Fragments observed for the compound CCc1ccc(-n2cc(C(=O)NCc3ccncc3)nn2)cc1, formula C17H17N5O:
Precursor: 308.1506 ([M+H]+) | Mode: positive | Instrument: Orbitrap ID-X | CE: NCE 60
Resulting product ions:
moz: [79.0539,80.0491,91.0538,93.0570,94.0648,103.0539,104.0491,105.0696,106.0648,107.0600,117.0570,118.0648,131.0601,133.0758,135.0550,144.0806,159.0678,159.0914,172.0757,208.0996]
ab: [7,34,4,100,7,4,4,4,5,63,5,7,6,4,28,12,5,4,39,5]
